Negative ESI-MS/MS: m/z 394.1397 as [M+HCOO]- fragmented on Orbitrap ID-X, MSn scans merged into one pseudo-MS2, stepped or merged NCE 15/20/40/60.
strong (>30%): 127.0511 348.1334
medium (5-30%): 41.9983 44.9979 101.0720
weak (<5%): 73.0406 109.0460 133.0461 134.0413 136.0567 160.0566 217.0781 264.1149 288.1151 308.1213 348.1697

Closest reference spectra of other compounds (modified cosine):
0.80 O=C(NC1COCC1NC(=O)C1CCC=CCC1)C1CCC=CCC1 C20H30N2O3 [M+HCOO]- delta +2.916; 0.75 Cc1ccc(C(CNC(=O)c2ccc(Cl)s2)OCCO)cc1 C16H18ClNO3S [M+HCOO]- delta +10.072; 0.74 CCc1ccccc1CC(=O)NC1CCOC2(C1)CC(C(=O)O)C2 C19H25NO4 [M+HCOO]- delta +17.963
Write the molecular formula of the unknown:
C15H19F4N3O2
MS2 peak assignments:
348.1334 C15H18F4N3O2-; 288.1151 C15H15FN3O2-; 160.0566 C10H7FN-; 127.0511 C5H7N2O2-; 101.0720 C4H9N2O-; 41.9983 CNO-
What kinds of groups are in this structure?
amide, secondary amine, benzene ring, trifluoromethyl, aryl fluoride
Give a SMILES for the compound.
c1cc(C(NCC(F)(F)F)C(=O)NCC(=O)NCC)c(C)cc1F
